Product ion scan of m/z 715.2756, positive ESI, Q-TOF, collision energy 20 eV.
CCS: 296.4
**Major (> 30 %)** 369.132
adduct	[2M+Na]+
neutral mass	346.1430
formula	C20H18N4O2
fragments	369.132 C20H18N4NaO2+
